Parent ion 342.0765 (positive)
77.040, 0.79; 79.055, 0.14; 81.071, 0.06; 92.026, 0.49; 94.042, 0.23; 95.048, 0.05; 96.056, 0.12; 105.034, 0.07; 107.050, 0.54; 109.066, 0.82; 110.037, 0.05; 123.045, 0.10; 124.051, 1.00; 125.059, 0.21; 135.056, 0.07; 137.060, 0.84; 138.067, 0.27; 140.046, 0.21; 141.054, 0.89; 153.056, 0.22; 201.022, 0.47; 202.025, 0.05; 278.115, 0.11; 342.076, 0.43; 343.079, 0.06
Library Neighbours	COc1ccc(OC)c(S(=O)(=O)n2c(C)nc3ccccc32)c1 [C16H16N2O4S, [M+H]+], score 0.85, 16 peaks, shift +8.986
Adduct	[M+H]+
Neutral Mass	341.0682
Formula	C13H15N3O6S
Smiles	COc1ccc(OC)c(S(=O)(=O)Nc2cc(C(=O)O)n(C)n2)c1
Name	3-(2,5-dimethoxybenzenesulfonamido)-1-methyl-1H-pyrazole-5-carboxylic acid
Instrument	Bruker timsTOF Pro 2
Collision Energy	stepped 20/40/60 eV
Ccs	176.3
